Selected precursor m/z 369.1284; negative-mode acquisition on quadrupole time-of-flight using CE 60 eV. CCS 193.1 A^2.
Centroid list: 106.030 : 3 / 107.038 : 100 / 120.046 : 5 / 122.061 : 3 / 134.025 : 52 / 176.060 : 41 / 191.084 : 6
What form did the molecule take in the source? [M-H]-. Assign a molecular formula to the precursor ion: C20H21N2O3S-. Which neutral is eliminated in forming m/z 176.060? C11H13OS. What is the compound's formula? C20H22N2O3S. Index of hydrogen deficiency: 11. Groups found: amide; methoxy; thioether; benzene ring. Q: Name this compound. N-(4-methoxyphenyl)-3-[2-(3-methylphenyl)acetyl]-1,3-thiazolidine-4-carboxamide. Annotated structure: COc1ccc(NC(=O)C2CSCN2C(=O)Cc2cccc(C)c2)cc1.
